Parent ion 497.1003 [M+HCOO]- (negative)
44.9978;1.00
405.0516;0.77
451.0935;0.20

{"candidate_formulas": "C21H19F3N2O4S (+0.7 ppm), C16H23ClFN4O6P (-1.5 ppm), C11H26ClN6O7PS (+2.5 ppm), C22H20F4N2S2 (+3.7 ppm); 183 CHNOPSFCl formulas within 5 ppm", "formula": "C21H19F3N2O4S", "smiles": "CCOC(=O)Cn1nc(C(F)(F)F)cc1-c1ccc(-c2cccc(S(C)(=O)=O)c2)cc1", "name": "Rovazolac", "instrument": "Orbitrap ID-X", "collision_energy": "NCE 20"}
